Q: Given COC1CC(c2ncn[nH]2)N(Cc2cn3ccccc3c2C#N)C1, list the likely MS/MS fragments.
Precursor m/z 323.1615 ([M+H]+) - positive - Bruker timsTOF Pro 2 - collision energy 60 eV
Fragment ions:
s [> 30 %] at m/z 155.061.
m [5–30 %] at m/z 128.050	101.039	78.034.
w [≤ 5 %] at m/z 102.034	77.039	153.046.
CCS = 173.6
